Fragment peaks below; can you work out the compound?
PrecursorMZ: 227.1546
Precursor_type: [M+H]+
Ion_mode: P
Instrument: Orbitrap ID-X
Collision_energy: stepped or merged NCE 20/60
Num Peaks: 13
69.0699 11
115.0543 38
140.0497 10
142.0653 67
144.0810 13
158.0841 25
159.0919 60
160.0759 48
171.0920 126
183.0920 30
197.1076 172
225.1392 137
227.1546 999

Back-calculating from [M+H]+, 227.1546 - 1.0073 yields a neutral mass of 226.1473 Da.
The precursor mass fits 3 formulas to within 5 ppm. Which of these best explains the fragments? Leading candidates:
C15H18N2 +1.4 ppm, 93%
C5H16F2N8 +3.2 ppm, 44%
C12H19FN2O -3.6 ppm, 1%
C15H18N2 was retained as the molecular formula: +1.4 ppm, RDBE 8, best fragment agreement.
Can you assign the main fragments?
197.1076 C13H13N2+, loss of C2H6
183.0920 C12H11N2+, loss of C3H8
171.0920 C11H11N2+, loss of C4H8
159.0919 C10H11N2+, loss of C5H8
142.0653 C10H8N+, loss of piperidine (C5H11N)
Fragmentation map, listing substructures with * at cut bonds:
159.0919 *N(*)c1cc(C)c2ccccc2n1
142.0653 *c1cc(C)c2ccccc2n1
Compound: Cc1cc(N2CCCCC2)nc2ccccc12; Formula: C15H18N2
